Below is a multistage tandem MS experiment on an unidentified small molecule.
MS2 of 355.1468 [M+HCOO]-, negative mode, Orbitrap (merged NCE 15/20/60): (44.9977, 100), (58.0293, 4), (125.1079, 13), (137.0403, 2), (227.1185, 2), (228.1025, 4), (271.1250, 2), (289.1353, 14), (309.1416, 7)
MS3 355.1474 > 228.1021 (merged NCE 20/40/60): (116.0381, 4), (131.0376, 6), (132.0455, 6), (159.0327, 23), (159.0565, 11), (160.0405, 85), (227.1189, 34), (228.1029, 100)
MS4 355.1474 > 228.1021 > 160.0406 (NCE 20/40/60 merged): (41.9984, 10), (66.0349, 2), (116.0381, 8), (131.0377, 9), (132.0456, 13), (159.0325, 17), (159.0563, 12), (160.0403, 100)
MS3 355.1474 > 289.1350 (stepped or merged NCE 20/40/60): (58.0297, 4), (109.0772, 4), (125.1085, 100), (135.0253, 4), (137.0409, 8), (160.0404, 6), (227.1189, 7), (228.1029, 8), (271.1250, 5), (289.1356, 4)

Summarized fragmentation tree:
C17H21F2N2O4- -(CH3FO2)-> C16H18FN2O2-
Q: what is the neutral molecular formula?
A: C16H20F2N2O2
Q: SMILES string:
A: CC(=O)NC(CC(=O)NC1CCCC1)c1c(F)cccc1F
